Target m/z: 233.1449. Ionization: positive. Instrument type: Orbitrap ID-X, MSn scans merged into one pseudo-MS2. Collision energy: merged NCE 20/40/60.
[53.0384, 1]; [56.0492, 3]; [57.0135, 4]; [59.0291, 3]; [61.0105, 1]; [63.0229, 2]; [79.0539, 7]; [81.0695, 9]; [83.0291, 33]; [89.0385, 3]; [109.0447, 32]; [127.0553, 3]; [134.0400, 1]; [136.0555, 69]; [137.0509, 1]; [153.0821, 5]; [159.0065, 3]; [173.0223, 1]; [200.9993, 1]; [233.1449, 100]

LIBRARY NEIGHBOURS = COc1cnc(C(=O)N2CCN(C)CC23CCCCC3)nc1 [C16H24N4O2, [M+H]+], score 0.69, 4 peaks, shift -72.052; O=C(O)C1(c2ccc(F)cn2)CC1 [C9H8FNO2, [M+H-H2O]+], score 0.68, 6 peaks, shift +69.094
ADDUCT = [M+H-H2O]+
FORMULA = C14H19FN2O
FRAGMENTS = 136.0555 C8H7FN+, 109.0447 C7H6F+, 81.0695 C6H9+
SMILES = Cc1cc(F)cc(C(=O)NC2CCCC2CN)c1
